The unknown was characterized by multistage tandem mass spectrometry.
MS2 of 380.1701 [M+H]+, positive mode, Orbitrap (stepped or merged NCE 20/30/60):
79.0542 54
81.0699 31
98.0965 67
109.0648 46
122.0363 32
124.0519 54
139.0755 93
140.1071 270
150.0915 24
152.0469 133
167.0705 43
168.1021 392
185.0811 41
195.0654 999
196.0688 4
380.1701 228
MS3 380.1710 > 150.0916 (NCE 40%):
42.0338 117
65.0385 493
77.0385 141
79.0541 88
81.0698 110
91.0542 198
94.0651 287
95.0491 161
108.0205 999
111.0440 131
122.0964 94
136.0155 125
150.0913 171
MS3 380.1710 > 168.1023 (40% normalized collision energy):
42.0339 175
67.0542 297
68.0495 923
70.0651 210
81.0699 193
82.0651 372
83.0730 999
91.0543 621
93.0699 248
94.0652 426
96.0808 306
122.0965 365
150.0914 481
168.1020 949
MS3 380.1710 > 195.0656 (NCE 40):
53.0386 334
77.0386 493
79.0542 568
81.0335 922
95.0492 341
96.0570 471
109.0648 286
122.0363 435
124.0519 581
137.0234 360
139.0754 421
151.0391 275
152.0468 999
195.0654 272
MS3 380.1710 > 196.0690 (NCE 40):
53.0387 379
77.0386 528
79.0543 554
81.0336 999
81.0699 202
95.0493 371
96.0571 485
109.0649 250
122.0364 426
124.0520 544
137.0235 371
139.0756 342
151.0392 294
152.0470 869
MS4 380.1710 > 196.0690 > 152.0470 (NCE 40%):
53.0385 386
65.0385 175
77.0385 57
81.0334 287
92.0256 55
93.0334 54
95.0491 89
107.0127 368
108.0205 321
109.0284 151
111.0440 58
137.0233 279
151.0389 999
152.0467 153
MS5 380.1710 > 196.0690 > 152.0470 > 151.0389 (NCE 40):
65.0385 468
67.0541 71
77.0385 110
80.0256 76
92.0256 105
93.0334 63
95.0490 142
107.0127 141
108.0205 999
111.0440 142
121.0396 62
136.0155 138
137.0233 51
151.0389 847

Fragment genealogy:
C19H26NO7+ -(C10H14O6)-> C9H12NO+
C19H26NO7+ -(C10H12O5)-> C9H14NO2+
C19H26NO7+ -(C9H15NO3)-> C10H11O4+
formula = C19H25NO7
smiles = COc1cc(C(=O)OC2(C(=O)O)CC3CCC(C2)N3C)cc(OC)c1OC
